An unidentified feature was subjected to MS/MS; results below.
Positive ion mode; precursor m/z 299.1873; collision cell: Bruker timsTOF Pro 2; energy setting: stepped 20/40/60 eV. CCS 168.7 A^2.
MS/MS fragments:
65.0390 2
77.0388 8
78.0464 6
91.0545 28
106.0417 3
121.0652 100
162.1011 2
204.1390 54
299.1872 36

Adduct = [M+H]+
Neutral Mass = 298.1794
Formula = C17H22N4O
Smiles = COc1cccc(CN2CCC(Nc3ncccn3)CC2)c1
Name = N-{1-[(3-methoxyphenyl)methyl]piperidin-4-yl}pyrimidin-2-amine
